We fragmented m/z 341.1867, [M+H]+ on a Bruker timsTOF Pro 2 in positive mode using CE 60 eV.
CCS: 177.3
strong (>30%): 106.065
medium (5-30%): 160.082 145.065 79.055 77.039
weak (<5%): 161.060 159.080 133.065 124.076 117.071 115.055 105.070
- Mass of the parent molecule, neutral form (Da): 340.1787
- What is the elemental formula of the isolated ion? C20H25N2O3+
- Propose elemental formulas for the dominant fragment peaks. 106.065 C7H8N+, 79.055 C6H7+, 77.039 C6H5+
- Looking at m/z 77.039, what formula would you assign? C6H5+
- Which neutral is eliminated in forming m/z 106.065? C13H17NO3
- Peaks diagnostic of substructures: 77.039 = phenyl
- Top-ranked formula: C20H24N2O3
- How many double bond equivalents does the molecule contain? 10
- Which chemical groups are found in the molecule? amide, methoxy, benzene ring, pyridine
- Connectivity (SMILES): CCc1ccnc(C(=O)N2CCc3cc(OC)c(OC)cc3CC2)c1
